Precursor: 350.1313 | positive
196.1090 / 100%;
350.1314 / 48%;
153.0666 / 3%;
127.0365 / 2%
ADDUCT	[M+H]+
CANDIDATE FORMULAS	C9H19ClF3N7O2 (-0.2 ppm), C17H17F2N3O3 (+0.6 ppm), C15H17ClFN7 (+6.4 ppm), C25H16FN (-7.6 ppm); 78 CHNOPSFCl formulas within 10 ppm
FORMULA	C17H17F2N3O3
PRECURSOR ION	C17H18F2N3O3+
GROUPS	amide; benzene ring; pyrrolidine; aryl fluoride
SMILES	Cc1nnc(C23COCC2CN(C(=O)Cc2cccc(F)c2F)C3)o1
INSTRUMENT	Bruker timsTOF Pro 2
COLLISION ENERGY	20 eV
CCS	170.7
